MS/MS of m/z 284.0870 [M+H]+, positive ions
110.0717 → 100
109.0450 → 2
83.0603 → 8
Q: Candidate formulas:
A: C12H11F6N (+0.5 ppm), C12H14FN3O2S (+2.3 ppm), C10H16F2NO4P (+4.3 ppm), C7H17N5O3S2 (+8.6 ppm); 31 CHNOPSFCl formulas within 10 ppm
Q: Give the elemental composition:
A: C12H14FN3O2S
Q: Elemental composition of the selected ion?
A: C12H15FN3O2S+
Q: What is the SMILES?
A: Cc1cc(NS(=O)(=O)c2ccc(C)c(F)c2)n(C)n1
Q: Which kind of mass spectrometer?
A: Bruker timsTOF Pro 2
Q: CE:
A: 40 eV
Q: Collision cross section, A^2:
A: 162.7
